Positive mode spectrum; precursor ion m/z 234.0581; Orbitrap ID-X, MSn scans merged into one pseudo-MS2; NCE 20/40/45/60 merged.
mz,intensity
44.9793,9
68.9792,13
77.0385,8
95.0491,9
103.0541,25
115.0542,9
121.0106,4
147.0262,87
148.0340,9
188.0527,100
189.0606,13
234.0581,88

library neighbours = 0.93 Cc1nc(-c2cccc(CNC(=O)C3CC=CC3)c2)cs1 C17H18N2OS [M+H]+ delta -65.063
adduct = [M+H]+
formula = C12H11NO2S
precursor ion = C12H12NO2S+
fragments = 189.0606 C11H11NS+, 188.0527 C11H10NS+, 103.0541 C8H7+, 77.0385 C6H5+, 68.9792 C3HS+
neutral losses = CH2O2 (formic acid (or H2O + CO)) to 188.0527
groups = carboxylic acid; benzene ring; thiazole
smiles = Cc1nc(-c2ccc(CC(=O)O)cc2)cs1
name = 2-[4-(2-methyl-1,3-thiazol-4-yl)phenyl]acetic acid
